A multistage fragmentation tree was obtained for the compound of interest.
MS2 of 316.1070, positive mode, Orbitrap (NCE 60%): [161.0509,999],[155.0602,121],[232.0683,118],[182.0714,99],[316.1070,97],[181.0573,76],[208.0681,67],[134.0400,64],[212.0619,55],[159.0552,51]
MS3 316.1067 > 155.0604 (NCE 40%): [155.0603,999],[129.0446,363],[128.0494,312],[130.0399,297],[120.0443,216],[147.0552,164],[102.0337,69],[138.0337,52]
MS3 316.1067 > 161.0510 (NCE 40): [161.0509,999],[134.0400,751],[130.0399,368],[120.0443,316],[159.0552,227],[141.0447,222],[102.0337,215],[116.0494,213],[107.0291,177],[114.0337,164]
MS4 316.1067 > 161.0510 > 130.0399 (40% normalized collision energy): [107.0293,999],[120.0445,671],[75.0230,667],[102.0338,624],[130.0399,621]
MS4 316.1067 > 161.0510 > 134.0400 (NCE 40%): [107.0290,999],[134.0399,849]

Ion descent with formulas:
C14H14F4N3O+ -(C4H7F4NO)-> C10H7N2+
C14H14F4N3O+ -(C5H8F3NO)-> C9H6FN2+ -(CHN)-> C8H5FN+
- Note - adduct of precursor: [M+H]+
- Elemental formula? C14H13F4N3O
- Deduced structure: FC(F)c1nc(N2CCOC(C(F)F)C2)c2ccccc2n1
